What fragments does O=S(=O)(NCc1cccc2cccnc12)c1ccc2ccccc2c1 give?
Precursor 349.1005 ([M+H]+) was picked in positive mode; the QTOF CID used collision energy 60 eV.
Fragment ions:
89.0388: 2, 115.0547: 24, 116.0499: 10, 127.0546: 3 "C10H7+", 141.0579: 23 "C10H7N+", 142.0658: 100 "C10H8N+"
CCS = 181.8
